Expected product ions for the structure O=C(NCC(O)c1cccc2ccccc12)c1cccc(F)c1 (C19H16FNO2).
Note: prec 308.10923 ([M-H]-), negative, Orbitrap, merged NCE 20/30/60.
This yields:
large	95.02990,152.05150,180.04634,308.10828
medium	41.99818,84.00863,138.03594,157.06569
